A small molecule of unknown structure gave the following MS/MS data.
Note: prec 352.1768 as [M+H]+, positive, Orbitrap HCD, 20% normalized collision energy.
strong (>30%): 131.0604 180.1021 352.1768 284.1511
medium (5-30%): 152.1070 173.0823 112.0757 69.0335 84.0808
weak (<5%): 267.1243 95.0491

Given [M+H]+, one obtains M = 352.1768 - 1.0073 = 351.1695 Da.
Considering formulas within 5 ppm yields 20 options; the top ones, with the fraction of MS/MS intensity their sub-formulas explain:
C19H21N5O2 0.0 ppm, 100%
C10H23FN9O2P -0.3 ppm, 64%
C14H22ClN9 +2.4 ppm, 62%
C16H22FN5O3 -3.3 ppm, 87%
C17H26N3O3P -4.7 ppm, 89%
Flag: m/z 173.0823 has no C17H26N3O3P-derived formula; C19H21N5O2 gives C9H9N4+.
C19H21N5O2 is favoured by the fragmentation data (0.0 ppm; RDBE 12).
Here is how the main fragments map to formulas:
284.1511 C15H18N5O+, loss of C4H4O
173.0823 C9H9N4+, loss of C10H13NO2
152.1070 C9H14NO+, loss of C10H8N4O
131.0604 C8H7N2+, loss of C11H15N3O2
112.0757 C6H10NO+, loss of C13H12N4O
Suggested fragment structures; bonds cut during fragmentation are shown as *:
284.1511 *N1CCCC(c2nc(Cc3ccc4[nH]ncc4c3)no2)C1
152.1070 *C1CCCN(C(=O)C2CC2)C1
131.0604 *Cc1ccc2[nH]ncc2c1
Compound: c1n[nH]c2ccc(Cc3noc(C4CCCN(C(=O)C5CC5)C4)n3)cc12; Formula: C19H21N5O2
